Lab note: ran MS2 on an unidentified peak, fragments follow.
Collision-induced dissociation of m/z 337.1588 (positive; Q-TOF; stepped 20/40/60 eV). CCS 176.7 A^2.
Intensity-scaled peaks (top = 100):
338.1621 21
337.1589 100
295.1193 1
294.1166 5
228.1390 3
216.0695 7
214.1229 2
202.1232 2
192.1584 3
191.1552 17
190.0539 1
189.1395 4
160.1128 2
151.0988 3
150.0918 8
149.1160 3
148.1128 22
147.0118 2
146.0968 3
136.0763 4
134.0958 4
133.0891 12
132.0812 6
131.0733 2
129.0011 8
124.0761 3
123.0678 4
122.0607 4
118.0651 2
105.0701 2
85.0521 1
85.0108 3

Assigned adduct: [M+H]+. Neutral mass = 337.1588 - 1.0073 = 336.1515 Da.
Within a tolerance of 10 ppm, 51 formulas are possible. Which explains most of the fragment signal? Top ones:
C15H18F2N6O +1.5 ppm, 72%
C17H24N2O3S +2.3 ppm, 77%
C11H25N6O2PS +5.3 ppm, 73%
The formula C17H24N2O3S best accounts for the observed fragments, at +2.3 ppm and RDBE 7.
Fragments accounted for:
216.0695 C9H14NO3S+, loss of C8H11N
191.1552 C12H19N2+, loss of C5H6O3S
150.0918 C9H12NO+, loss of C8H13NO2S
148.1128 C10H14N+, loss of C7H11NO3S
133.0891 C9H11N+, loss of C8H14NO3S
132.0812 C9H10N+, loss of C8H15NO3S
129.0011 C5H5O2S+, loss of C12H20N2O
Here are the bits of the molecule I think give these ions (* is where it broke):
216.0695 *CCN(CC*)C(=O)C1CCS(=O)(=O)C1
191.1552 *N1CCN(c2cccc(C)c2C)CC1
Formula C17H24N2O3S - structure Cc1cccc(N2CCN(C(=O)C3CCS(=O)(=O)C3)CC2)c1C.
